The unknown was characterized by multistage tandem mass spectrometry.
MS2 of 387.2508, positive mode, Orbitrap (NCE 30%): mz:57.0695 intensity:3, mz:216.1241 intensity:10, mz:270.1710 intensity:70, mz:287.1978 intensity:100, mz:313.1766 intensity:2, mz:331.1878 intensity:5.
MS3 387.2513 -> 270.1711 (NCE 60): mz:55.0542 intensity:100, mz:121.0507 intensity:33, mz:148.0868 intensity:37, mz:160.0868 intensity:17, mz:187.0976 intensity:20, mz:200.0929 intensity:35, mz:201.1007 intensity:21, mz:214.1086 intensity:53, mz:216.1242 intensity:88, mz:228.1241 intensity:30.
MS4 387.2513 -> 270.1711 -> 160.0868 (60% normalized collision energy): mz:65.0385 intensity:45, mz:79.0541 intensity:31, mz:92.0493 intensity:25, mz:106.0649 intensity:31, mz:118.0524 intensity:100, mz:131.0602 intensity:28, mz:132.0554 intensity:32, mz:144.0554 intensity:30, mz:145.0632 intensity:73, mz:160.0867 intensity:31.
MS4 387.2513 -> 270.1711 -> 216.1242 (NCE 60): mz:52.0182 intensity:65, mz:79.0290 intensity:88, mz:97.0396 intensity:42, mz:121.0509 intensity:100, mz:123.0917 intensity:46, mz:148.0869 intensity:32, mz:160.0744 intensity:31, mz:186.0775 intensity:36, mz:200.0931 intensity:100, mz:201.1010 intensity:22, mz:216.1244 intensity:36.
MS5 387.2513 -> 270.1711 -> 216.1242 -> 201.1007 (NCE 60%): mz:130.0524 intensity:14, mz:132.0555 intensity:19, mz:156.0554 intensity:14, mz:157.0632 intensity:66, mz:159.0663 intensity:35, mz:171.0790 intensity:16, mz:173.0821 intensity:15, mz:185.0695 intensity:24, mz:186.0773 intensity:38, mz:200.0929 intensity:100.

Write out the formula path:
C20H31N6O2+ -(C5H11NO2)-> C15H20N5+ -(C6H10N2)-> C9H10N3+
C20H31N6O2+ -(C5H11NO2)-> C15H20N5+ -(C4H6)-> C11H14N5+ -(CH3)-> C10H11N5+
Adduct: [M+H]+
Formula: C20H30N6O2
Smiles: Cc1nn(-c2nccnc2N2CCC(NC(=O)OC(C)(C)C)CC2)c(C)c1C
Name: tert-butyl N-{1-[3-(3,4,5-trimethyl-1H-pyrazol-1-yl)pyrazin-2-yl]piperidin-4-yl}carbamate
